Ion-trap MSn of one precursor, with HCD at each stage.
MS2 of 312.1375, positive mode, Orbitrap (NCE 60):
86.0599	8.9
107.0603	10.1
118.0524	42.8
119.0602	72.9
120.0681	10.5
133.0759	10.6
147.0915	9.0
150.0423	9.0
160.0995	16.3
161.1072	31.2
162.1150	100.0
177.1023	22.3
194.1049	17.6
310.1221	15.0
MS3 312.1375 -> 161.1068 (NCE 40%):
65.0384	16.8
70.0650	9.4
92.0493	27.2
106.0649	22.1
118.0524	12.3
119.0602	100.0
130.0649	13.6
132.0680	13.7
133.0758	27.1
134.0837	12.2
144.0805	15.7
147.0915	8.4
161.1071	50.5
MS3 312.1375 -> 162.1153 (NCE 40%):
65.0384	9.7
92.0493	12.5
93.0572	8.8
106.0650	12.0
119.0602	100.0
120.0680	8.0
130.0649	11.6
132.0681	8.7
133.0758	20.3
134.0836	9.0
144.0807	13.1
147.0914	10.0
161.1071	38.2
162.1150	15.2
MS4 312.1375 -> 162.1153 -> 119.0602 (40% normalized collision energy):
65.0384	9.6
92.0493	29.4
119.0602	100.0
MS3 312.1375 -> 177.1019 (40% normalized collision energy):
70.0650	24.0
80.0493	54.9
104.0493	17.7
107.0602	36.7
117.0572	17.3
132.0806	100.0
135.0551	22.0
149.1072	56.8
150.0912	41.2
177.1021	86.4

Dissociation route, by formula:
C14H22N3O3S+ -(C4H9NO3S)-> C10H13N2+
C14H22N3O3S+ -(C4H8NO3S)-> C10H14N2+ -(C3H7)-> C7H7N2+
Q: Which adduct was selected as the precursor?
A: [M+H]+
Q: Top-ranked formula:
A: C14H21N3O3S
Q: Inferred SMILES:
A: Nc1cc(S(=O)(=O)N2CCOCC2)ccc1N1CCCC1
